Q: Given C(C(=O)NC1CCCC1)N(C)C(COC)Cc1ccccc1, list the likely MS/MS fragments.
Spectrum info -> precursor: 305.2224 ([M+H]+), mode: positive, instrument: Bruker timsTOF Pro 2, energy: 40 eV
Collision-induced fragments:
86.0974  2.9;
91.0548  100.0;
115.0550  4.3;
117.0705  59.6;
160.1132  10.4;
192.1393  13.2
